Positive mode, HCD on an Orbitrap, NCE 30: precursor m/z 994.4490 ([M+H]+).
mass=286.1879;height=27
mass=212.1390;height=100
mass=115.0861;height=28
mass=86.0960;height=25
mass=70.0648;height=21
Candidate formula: C43H67N11O12S2. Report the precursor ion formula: C43H68N11O12S2+. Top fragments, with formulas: 86.0960 C5H12N+, 70.0648 C4H8N+. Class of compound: Organic acids and derivatives > Carboxylic acids and derivatives > Amino acids, peptides, and analogues. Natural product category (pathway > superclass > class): Amino acids and Peptides / Oligopeptides. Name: Atosiban. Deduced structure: CCOc1ccc(CC2NC(=O)CCSSCC(C(=O)N3CCCC3C(=O)NC(CCCN)C(=O)NCC(N)=O)NC(=O)C(CC(N)=O)NC(=O)C(C(C)O)NC(=O)C(C(C)CC)NC2=O)cc1. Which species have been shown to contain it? Taiwanofungus camphoratus.
